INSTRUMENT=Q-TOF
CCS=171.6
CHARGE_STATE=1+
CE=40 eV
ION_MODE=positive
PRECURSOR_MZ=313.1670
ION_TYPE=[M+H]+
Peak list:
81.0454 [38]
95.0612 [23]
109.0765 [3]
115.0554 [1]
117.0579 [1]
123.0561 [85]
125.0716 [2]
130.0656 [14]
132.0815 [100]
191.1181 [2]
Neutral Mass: 312.1586
Precursor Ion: C17H21N4O2+
Fragments: 132.0815 C9H10N+; 130.0656 C9H8N+; 123.0561 C6H7N2O+; 95.0612 C5H7N2+; 81.0454 C4H5N2+
Formula: C17H20N4O2
Rdbe: 10
Groups: amide; benzene ring; imidazole
Smiles: CNC(=O)C1Cc2ccccc2CN1C(=O)CCc1c[nH]cn1
